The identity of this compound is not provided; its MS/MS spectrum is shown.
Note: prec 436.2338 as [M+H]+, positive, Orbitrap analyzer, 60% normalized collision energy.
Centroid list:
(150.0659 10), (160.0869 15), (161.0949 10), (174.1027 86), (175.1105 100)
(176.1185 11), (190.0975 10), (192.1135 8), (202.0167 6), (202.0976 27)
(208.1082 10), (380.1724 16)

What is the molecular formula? C24H29N5O3
SMILES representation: Cc1nn(C(C)(C)C)c2nc(C(C)C)cc(C(=O)Nc3ccc4c(c3)OCC(=O)N4C)c12
